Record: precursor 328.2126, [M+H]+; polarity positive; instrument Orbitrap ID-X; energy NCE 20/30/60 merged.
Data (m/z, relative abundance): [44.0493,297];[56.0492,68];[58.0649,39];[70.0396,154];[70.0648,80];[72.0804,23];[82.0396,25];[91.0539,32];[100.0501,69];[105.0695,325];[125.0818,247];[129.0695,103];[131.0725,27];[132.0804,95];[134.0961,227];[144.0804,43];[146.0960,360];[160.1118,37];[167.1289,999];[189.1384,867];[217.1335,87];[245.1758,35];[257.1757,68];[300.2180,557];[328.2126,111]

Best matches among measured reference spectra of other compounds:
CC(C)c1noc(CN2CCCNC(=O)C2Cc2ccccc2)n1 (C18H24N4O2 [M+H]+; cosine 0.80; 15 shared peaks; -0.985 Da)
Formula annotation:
C18H25N5O
Peak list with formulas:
300.2180 C17H26N5+, 189.1384 C12H17N2+, 167.1289 C8H15N4+
2D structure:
CC(C)n1ncnc1CN1CCCNC(=O)C1Cc1ccccc1
